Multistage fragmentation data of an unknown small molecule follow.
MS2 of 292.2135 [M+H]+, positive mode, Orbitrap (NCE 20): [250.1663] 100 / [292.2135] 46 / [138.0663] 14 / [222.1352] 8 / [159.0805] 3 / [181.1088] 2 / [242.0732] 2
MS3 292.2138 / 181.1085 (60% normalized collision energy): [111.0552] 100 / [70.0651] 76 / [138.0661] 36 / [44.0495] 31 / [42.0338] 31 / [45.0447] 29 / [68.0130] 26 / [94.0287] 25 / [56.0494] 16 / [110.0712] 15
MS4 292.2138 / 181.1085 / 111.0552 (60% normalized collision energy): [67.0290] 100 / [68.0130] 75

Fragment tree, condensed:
C15H26N5O+, minus C7H13N gives C8H13N4O+
Top-ranked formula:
C15H25N5O
Deduced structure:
c1(N2CCN(C3CCNC3)CC2)cc(OC(C)C)ncn1
